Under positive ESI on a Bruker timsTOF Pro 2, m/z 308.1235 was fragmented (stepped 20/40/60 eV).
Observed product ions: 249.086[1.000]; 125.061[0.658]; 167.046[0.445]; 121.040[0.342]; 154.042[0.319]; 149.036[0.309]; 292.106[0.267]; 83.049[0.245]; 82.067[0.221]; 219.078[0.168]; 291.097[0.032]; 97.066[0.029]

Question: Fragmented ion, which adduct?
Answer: [M+H]+
Question: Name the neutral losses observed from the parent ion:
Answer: H3N (ammonia) to 291.097
Question: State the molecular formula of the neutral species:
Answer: C14H17N3O5
Question: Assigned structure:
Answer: NC(=O)CC1(NC(=O)c2cccc(C(=O)O)n2)CCOCC1
